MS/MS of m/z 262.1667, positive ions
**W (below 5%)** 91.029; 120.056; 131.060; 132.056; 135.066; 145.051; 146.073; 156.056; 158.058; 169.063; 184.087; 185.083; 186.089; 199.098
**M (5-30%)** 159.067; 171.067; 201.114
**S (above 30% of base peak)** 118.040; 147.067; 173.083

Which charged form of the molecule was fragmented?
[M+H]+
Formula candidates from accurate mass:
C13H19N5O (+1.8 ppm), C10H20FN5O2 (-2.6 ppm), C11H24N3O2P (-4.6 ppm), C12H23NO5 (+6.9 ppm); 7 CHNOPSFCl formulas within 10 ppm
Best-fit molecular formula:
C13H19N5O
Parent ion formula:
C13H20N5O+
Which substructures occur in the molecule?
alcohol, secondary amine, nitrile, pyridine, piperidine
Enter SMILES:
N#Cc1ccc(N2CCC(NCCO)CC2)nc1N
Instrument:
Bruker timsTOF Pro 2
Energy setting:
40 eV
CCS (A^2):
162.5
